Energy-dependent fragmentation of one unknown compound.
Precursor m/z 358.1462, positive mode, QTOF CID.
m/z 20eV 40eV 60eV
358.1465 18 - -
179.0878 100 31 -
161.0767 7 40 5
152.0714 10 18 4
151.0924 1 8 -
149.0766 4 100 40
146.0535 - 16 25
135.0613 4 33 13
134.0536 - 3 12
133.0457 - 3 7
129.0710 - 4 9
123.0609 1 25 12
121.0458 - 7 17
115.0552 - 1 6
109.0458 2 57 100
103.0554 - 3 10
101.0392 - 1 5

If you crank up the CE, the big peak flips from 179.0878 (C11H12FO+) to 109.0458 (C7H6F+).
Adduct	[M+H]+
Fragments	179.0878 C11H12FO+, 161.0767 C11H10F+, 149.0766 C10H10F+, 146.0535 C10H7F+, 135.0613 C9H8F+, 134.0536 C9H7F+, 123.0609 C8H8F+, 121.0458 C8H6F+
Formula	C20H20FNO4
Smiles	O=C(Nc1cccc2c1OCCO2)C1(c2cccc(F)c2)CCOCC1
